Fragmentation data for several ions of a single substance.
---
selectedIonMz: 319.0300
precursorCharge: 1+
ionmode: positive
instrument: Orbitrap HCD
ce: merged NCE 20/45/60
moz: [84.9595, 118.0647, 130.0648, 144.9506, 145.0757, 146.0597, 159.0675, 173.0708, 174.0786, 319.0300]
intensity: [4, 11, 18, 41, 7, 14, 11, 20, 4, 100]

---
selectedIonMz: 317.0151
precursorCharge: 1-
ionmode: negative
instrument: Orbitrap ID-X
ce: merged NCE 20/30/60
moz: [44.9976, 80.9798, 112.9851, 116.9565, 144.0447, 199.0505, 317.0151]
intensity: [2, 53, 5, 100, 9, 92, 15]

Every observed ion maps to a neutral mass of 318.0227 from 319.0300 as [M+H]+, 318.0224 from 317.0151 as [M-H]-.
Formula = C15H11ClN2O2S
Fragments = from the [M+H]+ precursor, 173.0708 C10H9N2O+; 146.0597 C9H8NO+; 144.9506 C5H2ClOS+; 130.0648 C9H8N+; 118.0647 C8H8N+
Smiles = O=C(NCc1ccnc(-c2ccco2)c1)c1ccc(Cl)s1
